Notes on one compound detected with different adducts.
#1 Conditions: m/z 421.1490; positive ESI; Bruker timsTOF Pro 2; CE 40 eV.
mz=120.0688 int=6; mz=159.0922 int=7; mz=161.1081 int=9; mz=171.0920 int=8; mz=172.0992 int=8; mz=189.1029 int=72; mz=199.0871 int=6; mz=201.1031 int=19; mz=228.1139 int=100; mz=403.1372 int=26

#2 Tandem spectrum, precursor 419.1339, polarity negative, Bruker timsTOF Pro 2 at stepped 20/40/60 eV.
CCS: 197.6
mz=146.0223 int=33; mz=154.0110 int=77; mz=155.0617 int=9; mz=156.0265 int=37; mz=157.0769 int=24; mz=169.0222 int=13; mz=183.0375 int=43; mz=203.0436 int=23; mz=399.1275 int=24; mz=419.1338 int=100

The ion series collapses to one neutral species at 420.1417 from 421.1490 as [M+H]+, 420.1412 from 419.1339 as [M-H]-.
Elemental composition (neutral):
C20H19F3N4O3
Can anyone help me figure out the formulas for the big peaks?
from the [M+H]+ precursor, 403.1372 C20H18F3N4O2+; 199.0871 C12H11N2O+; 172.0992 C11H12N2+; 171.0920 C11H11N2+; 159.0922 C10H11N2+
What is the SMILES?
O=C(CNc1ccccc1N1CCCC1=O)NCC(=O)Nc1ccc(F)c(F)c1F
